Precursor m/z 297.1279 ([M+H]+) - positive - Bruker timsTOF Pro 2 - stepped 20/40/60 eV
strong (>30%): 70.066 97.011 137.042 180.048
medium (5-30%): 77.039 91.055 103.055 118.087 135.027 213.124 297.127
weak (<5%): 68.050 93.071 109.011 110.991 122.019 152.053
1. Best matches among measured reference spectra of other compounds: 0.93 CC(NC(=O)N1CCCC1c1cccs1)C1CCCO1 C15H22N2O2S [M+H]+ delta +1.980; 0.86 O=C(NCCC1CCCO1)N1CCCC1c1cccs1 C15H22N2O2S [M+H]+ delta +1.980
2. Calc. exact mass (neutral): 296.1195
3. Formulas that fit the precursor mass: C14H18ClFN4 (+0.7 ppm), C19H17FO2 (-2.1 ppm), C14H20N2O3S (+3.9 ppm), C19H20OS (-9.7 ppm), C13H19F3O4 (-9.9 ppm); 35 CHNOPSFCl formulas within 10 ppm
4. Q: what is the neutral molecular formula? C14H20N2O3S
5. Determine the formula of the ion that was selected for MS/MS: C14H21N2O3S+
6. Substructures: methoxy; urea; pyrrolidine; thiophene
7. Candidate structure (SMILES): COC1COCC1NC(=O)N1CCCC1c1cccs1
